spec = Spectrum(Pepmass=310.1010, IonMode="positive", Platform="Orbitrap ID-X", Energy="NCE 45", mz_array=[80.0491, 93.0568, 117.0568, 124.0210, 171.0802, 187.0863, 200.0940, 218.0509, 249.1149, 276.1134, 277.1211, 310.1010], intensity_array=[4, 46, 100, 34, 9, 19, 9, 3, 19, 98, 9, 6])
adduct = [M+H]+
neutral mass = 309.0936
candidate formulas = C17H15N3OS (+0.5 ppm), C8H15F4N3O5 (-3.4 ppm), C14H13F2N3O3 (+4.0 ppm); 23 CHNOPSFCl formulas within 5 ppm
formula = C17H15N3OS
precursor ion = C17H16N3OS+
smiles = COc1cccc(-c2ccc(SCc3ccncc3)nn2)c1
